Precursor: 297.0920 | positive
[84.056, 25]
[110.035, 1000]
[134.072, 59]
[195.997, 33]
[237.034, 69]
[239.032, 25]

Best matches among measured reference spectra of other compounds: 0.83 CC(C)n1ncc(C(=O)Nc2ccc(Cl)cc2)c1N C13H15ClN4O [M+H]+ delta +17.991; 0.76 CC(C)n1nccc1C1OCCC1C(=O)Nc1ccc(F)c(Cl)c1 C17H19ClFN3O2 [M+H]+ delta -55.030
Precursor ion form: [M+H]+
Which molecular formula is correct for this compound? C13H14ClFN4O
Formula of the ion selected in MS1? C13H15ClFN4O+
For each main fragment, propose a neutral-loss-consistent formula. 237.034 C10H7ClFN4+; 134.072 C7H8N3+; 110.035 C4H4N3O+
SMILES: CC(C)n1ncc(C(=O)Nc2ccc(F)c(Cl)c2)c1N
MS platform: Bruker timsTOF Pro 2
Energy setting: 40 eV
CCS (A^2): 169.2
